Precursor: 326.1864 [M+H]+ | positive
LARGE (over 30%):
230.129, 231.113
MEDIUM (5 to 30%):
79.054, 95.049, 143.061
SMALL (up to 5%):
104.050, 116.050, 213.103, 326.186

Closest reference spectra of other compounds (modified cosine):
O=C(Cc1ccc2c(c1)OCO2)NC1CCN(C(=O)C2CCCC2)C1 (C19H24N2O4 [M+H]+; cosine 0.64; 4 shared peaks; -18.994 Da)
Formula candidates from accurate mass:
C19H23N3O2 (+0.3 ppm), C11H25ClFN7O (-0.6 ppm), C14H23F4N3O (+4.3 ppm); 13 CHNOPSFCl formulas within 5 ppm
Formula:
C19H23N3O2
Annotate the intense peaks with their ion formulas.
231.113 C13H15N2O2+, 230.129 C13H16N3O+, 143.061 C9H7N2+, 104.050 C7H6N+, 95.049 C6H7O+, 79.054 C6H7+
Anyone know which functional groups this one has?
amide; alcohol; benzene ring; pyrazole
Putative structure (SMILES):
CC(C)c1cc(C(=O)NC2C=CC(CO)C2)nn1-c1ccccc1
MS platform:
Orbitrap ID-X
Collision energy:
merged NCE 15/20/60
